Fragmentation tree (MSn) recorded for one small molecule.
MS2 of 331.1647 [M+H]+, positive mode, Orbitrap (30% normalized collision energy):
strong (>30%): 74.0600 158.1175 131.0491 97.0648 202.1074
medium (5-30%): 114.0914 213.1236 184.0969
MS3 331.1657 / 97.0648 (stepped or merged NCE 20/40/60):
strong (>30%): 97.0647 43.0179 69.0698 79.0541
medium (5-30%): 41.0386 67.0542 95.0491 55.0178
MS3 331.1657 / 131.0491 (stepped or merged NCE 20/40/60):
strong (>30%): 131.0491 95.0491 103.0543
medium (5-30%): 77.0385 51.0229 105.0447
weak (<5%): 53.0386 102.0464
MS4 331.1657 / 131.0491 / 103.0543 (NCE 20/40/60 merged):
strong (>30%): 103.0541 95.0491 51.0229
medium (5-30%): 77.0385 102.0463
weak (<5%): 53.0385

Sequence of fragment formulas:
C18H23N2O4+, minus C12H14N2O3 gives C6H9O+
C18H23N2O4+, minus C9H16N2O3 gives C9H7O+, minus CO gives C8H7+
Question: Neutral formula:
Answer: C18H22N2O4
Question: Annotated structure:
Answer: O=C(NCc1coc2ccccc12)N1CCOC2(CCCOC2)C1
Question: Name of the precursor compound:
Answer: N-[(1-benzofuran-3-yl)methyl]-1,8-dioxa-4-azaspiro[5.5]undecane-4-carboxamide
